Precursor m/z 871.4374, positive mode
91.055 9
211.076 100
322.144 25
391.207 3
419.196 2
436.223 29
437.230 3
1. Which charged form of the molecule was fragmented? [2M+H]+
2. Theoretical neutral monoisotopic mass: 435.2158
3. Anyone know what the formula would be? C25H29N3O4
4. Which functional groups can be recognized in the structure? amide; benzene ring; piperidine; pyrrolidine
5. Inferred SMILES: NC(=O)C1CCCN1C(=O)C1CCN(C(=O)c2ccc(OCc3ccccc3)cc2)CC1
6. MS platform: Bruker timsTOF Pro 2
7. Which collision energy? 60 eV
8. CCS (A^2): 293.3
